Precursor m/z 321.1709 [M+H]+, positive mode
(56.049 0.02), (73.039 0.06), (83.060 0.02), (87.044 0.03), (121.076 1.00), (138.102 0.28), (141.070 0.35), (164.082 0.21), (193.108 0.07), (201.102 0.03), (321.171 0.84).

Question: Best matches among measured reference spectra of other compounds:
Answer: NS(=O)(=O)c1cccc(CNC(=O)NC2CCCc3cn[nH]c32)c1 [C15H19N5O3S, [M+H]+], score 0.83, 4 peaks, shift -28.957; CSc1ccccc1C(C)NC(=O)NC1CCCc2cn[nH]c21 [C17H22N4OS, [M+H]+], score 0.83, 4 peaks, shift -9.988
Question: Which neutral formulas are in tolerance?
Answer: C19H20N4O (-0.3 ppm), C19H28S2 (+1.2 ppm), C16H29FOS2 (-2.4 ppm), C8H23ClF2N8O (-4.7 ppm); 15 CHNOPSFCl formulas within 5 ppm
Question: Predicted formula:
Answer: C19H20N4O
Question: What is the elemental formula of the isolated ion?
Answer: C19H21N4O+
Question: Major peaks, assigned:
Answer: 141.070 C11H9+, 138.102 C7H12N3+, 121.076 C7H9N2+
Question: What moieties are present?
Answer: urea, benzene ring, pyrazole
Question: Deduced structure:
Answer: O=C(NCc1cccc2ccccc12)NC1CCn2nccc2C1
Question: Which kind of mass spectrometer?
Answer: Orbitrap ID-X
Question: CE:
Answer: NCE 20
